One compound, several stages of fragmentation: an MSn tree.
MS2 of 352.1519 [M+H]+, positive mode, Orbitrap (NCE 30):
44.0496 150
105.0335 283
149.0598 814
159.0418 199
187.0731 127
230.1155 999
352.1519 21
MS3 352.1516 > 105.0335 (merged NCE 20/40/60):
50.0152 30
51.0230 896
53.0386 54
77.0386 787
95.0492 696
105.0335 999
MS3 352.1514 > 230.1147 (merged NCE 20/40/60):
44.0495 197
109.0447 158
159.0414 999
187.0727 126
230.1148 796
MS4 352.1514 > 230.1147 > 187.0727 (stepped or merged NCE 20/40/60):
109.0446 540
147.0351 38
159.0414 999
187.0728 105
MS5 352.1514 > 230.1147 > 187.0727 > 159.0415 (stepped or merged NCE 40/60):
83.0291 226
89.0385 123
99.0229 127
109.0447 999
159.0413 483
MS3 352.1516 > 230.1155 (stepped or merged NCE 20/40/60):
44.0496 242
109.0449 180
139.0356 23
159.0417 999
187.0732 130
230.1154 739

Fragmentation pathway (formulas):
C19H21F3NO2+ -(C12H16F3NO)-> C7H5O+
C19H21F3NO2+ -(C7H6O2)-> C12H15F3N+ -(C2H5N)-> C10H10F3+ -(C2H4)-> C8H6F3+
1. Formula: C19H20F3NO2
2. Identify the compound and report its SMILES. CC(Cc1cccc(C(F)(F)F)c1)NCCOC(=O)c1ccccc1
3. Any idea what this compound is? benfluorex
